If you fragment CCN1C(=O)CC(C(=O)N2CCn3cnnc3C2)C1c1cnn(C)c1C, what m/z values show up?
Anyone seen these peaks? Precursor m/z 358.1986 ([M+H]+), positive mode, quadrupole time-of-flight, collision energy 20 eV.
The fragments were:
above 30% of base peak	234.125 262.130 358.198
5-30%	125.082 206.128
below 5%	152.118 313.142
CCS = 180.2
